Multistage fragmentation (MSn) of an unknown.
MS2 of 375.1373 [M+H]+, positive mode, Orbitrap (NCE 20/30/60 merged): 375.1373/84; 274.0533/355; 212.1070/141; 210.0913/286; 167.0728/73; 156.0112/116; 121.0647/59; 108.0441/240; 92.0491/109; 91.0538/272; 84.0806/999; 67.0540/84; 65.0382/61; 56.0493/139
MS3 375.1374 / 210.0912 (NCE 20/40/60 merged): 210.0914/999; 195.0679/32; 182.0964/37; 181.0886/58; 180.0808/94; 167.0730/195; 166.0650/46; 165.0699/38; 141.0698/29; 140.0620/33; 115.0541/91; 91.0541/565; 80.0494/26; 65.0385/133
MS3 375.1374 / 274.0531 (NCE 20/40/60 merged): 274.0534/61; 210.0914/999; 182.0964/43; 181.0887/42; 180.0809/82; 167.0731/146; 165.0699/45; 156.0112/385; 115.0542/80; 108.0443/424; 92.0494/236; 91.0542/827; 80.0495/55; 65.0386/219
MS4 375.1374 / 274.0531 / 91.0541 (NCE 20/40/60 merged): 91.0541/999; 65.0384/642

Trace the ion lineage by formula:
C19H23N2O4S+, minus C5H11NO3S gives C14H12NO+
C19H23N2O4S+, minus C5H11NO gives C14H12NO3S+, minus C7H5NO3S gives C7H7+
1. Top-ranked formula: C19H22N2O4S
2. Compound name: 2-phenyl-N-(4-{[(tetrahydro-2-furanylmethyl)amino]sulfonyl}phenyl)acetamide
3. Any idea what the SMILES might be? O=C(Cc1ccccc1)Nc1ccc(S(=O)(=O)NCC2CCCO2)cc1
